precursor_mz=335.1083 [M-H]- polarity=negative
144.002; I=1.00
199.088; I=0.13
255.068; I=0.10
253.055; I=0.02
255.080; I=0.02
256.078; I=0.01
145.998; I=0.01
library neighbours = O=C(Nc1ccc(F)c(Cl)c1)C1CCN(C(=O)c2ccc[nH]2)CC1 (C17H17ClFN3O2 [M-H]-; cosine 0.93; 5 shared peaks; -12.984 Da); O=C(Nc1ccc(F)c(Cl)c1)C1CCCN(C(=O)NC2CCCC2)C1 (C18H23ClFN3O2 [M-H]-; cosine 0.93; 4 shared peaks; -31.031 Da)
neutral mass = 336.1153
candidate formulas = C16H18ClFN4O (+0.8 ppm), C18H22Cl2N2 (-1.3 ppm), C14H25O5PS (-1.4 ppm), C13H24N2O4S2 (-6.5 ppm); 77 CHNOPSFCl formulas within 10 ppm
formula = C16H18ClFN4O
fragments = 199.088 C12H11N2O-; 144.002 C6H4ClFN-
groups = amide; tertiary amine; benzene ring; piperidine; imidazole; aryl fluoride; aryl chloride
smiles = O=C(Nc1ccc(F)c(Cl)c1)C1CCN(Cc2ncc[nH]2)CC1
name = N-(3-chloro-4-fluorophenyl)-1-[(1H-imidazol-2-yl)methyl]piperidine-4-carboxamide
instrument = Bruker timsTOF Pro 2
collision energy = 60 eV
ccs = 177.1
